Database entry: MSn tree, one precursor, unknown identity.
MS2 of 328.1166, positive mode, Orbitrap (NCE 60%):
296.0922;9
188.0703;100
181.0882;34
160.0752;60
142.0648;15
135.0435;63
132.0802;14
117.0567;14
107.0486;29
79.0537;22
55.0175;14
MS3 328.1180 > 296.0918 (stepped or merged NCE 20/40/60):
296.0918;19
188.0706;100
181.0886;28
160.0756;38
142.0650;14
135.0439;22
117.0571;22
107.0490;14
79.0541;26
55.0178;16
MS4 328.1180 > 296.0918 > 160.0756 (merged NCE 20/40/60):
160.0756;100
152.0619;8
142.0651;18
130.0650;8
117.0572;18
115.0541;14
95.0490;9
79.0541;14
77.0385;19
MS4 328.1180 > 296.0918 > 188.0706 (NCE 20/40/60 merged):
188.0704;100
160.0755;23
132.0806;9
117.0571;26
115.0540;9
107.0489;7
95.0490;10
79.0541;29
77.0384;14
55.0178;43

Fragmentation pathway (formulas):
C18H18NO5+ -(CH4O)-> C17H14NO4+ -(C7H4O3)-> C10H10NO+
C18H18NO5+ -(CH4O)-> C17H14NO4+ -(C6H4O2)-> C11H10NO2+
adduct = [M+H]+
formula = C18H17NO5
smiles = COC(=O)c1ccc(C)c(NC(=O)C2COc3ccccc3O2)c1
name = methyl 3-[(2,3-dihydro-1,4-benzodioxin-2-ylcarbonyl)amino]-4-methylbenzoate
